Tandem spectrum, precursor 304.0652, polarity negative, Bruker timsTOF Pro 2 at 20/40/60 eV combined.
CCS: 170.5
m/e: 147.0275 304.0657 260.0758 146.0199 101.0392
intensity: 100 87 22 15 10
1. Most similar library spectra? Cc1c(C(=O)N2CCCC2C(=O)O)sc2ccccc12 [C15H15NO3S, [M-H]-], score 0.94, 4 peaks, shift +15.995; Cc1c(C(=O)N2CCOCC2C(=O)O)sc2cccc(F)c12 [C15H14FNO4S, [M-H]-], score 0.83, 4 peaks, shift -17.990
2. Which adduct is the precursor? [M-H]-
3. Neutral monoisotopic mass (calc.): 305.0722
4. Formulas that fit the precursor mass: C15H15NO4S (+1.0 ppm), C8H12F5N5S (-2.9 ppm), C8H20NO7PS (+8.7 ppm); 53 CHNOPSFCl formulas within 10 ppm
5. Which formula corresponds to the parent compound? C15H15NO4S
6. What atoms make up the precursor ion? C15H14NO4S-
7. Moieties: carboxylic acid, amide, benzene ring, morpholine, thiophene
8. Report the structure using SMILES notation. Cc1c(C(=O)N2CCOC(C(=O)O)C2)sc2ccccc12
